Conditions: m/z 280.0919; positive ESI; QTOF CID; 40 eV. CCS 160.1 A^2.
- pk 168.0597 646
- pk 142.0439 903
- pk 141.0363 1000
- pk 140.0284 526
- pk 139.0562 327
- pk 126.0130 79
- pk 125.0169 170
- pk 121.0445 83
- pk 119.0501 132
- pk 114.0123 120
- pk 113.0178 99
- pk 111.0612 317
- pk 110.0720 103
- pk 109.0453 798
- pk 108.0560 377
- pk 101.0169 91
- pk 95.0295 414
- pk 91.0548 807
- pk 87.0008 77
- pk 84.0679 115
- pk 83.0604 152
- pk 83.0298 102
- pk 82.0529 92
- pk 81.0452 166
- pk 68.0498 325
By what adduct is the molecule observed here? [M+H]+. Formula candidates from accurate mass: C7H13F4N3O4 (+1.5 ppm), C13H14FN3OS (+1.7 ppm), C15H12F3NO (-8.9 ppm); 32 CHNOPSFCl formulas within 10 ppm. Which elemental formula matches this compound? C13H14FN3OS. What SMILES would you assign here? C(COc1ccccc1F)Sc1nnc(C2CC2)[nH]1.
